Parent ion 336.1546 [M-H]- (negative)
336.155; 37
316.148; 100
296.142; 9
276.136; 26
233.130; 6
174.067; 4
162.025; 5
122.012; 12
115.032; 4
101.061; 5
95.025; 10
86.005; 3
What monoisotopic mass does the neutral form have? 337.1613. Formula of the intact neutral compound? C14H22F3N3O3. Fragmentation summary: 316.148 C14H20F2N3O3-; 296.142 C14H19FN3O3-; 276.136 C14H18N3O3-; 115.032 C4H4FN2O-; 95.025 C4H3N2O-; 86.005 C3HFNO-. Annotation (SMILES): CC(C)(C)C(=O)N1CCCC1C(=O)NCC(=O)NCC(F)(F)F. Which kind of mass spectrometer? Bruker timsTOF Pro 2. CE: 20/40/60 eV combined. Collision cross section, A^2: 175.4.
